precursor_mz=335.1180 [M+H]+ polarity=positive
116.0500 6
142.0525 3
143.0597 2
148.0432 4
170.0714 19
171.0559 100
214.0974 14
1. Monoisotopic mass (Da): 334.1100
2. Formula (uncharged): C15H18N4O3S
3. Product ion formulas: 214.0974 C12H12N3O+, 171.0559 C10H7N2O+, 170.0714 C10H8N3+, 148.0432 C5H10NO2S+
4. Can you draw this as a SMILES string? O=C(NCCN1CCCS1(=O)=O)c1ccn(-c2ccccc2)n1
5. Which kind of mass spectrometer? Bruker timsTOF Pro 2
6. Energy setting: 40 eV
7. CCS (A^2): 177.1
